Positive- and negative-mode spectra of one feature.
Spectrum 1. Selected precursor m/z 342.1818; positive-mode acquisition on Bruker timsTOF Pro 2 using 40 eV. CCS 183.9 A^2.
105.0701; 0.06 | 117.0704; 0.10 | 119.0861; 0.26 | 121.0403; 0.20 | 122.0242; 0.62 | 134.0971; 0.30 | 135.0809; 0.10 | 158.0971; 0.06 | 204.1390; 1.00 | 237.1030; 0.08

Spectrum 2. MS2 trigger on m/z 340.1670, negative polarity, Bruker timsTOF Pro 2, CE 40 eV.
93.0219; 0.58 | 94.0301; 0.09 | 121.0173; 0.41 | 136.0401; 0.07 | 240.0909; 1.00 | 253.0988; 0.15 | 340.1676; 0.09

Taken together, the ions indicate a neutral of 341.1745 from 342.1818 as [M+H]+, 341.1743 from 340.1670 as [M-H]-.
formula: C19H23N3O3
fragments: from the [M-H]- precursor, 253.0988 C15H13N2O2-, 240.0909 C14H12N2O2-, 121.0173 C6H3NO2-, 94.0301 C5H4NO-, 93.0219 C5H3NO-
smiles: c1cc(C)ccc1C(CN1CCOCC1)NC(=O)c1cccnc1O
